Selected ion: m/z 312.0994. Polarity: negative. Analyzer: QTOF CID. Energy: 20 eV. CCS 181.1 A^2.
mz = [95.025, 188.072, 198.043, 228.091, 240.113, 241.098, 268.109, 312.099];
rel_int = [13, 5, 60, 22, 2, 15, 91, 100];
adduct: [M-H]-
formula: C16H15N3O4
fragments: 268.109 C15H14N3O2-; 241.098 C14H13N2O2-; 198.043 C11H6N2O2-; 188.072 C11H10NO2-; 95.025 C4H3N2O-
neutral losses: CO2 (carbon dioxide) to 268.109
smiles: O=C(O)C1CCCN1C(=O)c1cccc(Oc2cnccn2)c1
